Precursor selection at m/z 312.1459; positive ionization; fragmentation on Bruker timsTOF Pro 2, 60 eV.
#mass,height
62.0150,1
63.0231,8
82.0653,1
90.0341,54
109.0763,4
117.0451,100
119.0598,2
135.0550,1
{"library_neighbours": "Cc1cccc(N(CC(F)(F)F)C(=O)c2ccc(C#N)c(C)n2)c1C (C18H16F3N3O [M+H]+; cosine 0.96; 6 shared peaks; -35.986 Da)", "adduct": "[M+H]+", "candidate_formulas": "C13H26FNO2S2 (-0.9 ppm), C16H17N5O2 (+1.3 ppm), C15H21NO6 (+5.6 ppm), C13H23F2NO3S (+6.3 ppm), C9H22N5O5P (+8.9 ppm); 28 CHNOPSFCl formulas within 10 ppm", "formula": "C16H17N5O2", "smiles": "Cc1nc(C2CCCN(C(=O)c3ccc(C#N)c(C)n3)C2)no1"}
